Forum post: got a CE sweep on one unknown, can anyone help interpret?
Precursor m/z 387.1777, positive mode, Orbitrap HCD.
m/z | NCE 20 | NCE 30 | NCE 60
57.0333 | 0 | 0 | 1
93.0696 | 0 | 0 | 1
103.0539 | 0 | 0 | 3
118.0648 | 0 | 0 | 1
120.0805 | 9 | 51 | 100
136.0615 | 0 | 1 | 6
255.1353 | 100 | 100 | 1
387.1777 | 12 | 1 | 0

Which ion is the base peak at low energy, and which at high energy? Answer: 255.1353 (C13H15N6+) and 120.0805 (C8H10N+), respectively.
ADDUCT	[M+H]+
FORMULA	C18H22N6O4
SMILES	Nc1ccc(CCNc2ncnc3c2ncn3C2OC(CO)C(O)C2O)cc1
NAME	APNEA
